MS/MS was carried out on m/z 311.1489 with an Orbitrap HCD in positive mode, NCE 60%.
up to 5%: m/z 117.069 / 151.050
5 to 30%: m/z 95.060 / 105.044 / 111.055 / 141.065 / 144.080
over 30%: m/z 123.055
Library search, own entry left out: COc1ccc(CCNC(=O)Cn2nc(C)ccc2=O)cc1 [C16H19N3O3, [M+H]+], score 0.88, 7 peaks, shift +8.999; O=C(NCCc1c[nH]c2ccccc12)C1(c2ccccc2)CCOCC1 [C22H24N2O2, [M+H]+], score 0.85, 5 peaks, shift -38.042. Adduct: [M+H]+. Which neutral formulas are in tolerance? C10H23FN6S2 (+2.1 ppm), C13H23FO7 (-3.7 ppm), C17H18N4O2 (-4.4 ppm), C9H19FN6O5 (+4.9 ppm); 19 CHNOPSFCl formulas within 5 ppm. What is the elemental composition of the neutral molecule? C17H18N4O2. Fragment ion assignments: 144.080 C10H10N+, 123.055 C6H7N2O+, 111.055 C5H7N2O+, 105.044 C6H5N2+, 95.060 C5H7N2+. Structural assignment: Cc1ccc(=O)n(CC(=O)NCCc2c[nH]c3ccccc23)n1.
